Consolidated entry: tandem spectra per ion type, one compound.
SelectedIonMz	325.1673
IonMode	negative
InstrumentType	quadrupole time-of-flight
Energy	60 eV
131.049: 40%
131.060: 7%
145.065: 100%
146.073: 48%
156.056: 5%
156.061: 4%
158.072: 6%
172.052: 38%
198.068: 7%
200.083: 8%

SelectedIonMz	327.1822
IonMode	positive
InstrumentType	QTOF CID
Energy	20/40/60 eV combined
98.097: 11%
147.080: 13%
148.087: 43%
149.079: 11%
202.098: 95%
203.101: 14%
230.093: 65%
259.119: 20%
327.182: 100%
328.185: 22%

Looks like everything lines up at 326.1746 from 325.1673 as [M-H]-, 326.1749 from 327.1822 as [M+H]+ neutral.
{"formula": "C18H22N4O2", "fragments": "from the [M+H]+ precursor, 259.119 C13H15N4O2+, 230.093 C12H12N3O2+, 202.098 C11H12N3O+, 148.087 C8H10N3+, 98.097 C6H12N+", "smiles": "Cc1nc2cc(NC(=O)C3CC(=O)N(C4CCCC4)C3)ccc2[nH]1", "name": "1-cyclopentyl-N-(2-methyl-1H-1,3-benzodiazol-5-yl)-5-oxopyrrolidine-3-carboxamide"}
